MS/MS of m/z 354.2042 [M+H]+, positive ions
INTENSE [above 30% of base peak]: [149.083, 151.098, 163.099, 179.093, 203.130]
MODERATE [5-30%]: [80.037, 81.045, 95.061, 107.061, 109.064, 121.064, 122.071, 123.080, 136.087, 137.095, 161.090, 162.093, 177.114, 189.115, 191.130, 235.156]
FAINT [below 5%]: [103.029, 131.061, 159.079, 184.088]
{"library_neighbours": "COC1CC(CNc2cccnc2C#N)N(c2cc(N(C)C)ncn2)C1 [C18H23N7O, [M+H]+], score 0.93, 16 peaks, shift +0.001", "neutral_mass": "353.1964", "formula": "C18H23N7O", "smiles": "COC1CC(CNc2ccc(C#N)nc2)N(c2cc(N(C)C)ncn2)C1", "name": "5-({[(2R,4R)-1-[6-(dimethylamino)pyrimidin-4-yl]-4-methoxypyrrolidin-2-yl]methyl}amino)pyridine-2-carbonitrile", "instrument": "Bruker timsTOF Pro 2", "collision_energy": "60 eV", "ccs": "175.5"}
